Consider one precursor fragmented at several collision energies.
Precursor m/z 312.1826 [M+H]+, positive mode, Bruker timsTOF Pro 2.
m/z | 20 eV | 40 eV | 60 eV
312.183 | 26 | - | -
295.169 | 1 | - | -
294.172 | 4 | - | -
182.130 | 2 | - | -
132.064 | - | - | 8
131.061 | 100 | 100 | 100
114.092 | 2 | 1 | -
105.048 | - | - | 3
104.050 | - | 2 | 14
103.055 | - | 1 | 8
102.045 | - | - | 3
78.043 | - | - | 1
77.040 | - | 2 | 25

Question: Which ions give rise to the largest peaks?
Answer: 131.061 C8H7N2+; 104.050 C7H6N+; 77.040 C6H5+
Question: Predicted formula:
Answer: C17H21N5O
Question: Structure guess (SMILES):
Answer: OC1CC(Cn2cccn2)CC1NCc1cccc2cn[nH]c12
